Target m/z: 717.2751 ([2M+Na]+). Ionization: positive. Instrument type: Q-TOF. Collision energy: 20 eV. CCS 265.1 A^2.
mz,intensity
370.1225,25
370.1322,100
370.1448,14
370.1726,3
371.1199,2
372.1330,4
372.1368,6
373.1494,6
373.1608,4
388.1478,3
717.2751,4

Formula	C16H21N5O2S
